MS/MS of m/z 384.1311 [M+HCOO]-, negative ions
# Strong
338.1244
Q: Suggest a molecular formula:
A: C17H17N5O3
Q: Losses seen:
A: CH2O2 (formic acid from the adduct) to 338.1244
Q: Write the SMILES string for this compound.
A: CCOc1nccn2c(CNC(=O)c3ccc(C(C)=O)cc3)nnc12
Q: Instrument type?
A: Orbitrap ID-X
Q: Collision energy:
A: 15% (normalized)
